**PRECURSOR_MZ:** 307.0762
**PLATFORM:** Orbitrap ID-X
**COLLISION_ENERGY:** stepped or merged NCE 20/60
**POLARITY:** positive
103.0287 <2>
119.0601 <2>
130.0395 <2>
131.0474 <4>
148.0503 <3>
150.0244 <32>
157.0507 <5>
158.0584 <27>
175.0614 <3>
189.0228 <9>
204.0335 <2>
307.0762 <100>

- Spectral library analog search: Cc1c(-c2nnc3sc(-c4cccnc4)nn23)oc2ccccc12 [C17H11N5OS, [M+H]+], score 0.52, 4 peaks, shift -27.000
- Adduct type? [M+H]+
- Formula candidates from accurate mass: C15H10N6S (+0.5 ppm), C22H10O2 (+2.8 ppm), C14H11F5O2 (+3.3 ppm), C12H8F2N6O2 (+4.1 ppm), C10H20ClFO5S (-4.8 ppm); 37 CHNOPSFCl formulas within 5 ppm
- Empirical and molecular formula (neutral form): C15H10N6S
- Which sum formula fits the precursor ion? C15H11N6S+
- SMILES: Cc1c(-c2ccnc3ncnn23)sc2nc3ccccc3n12
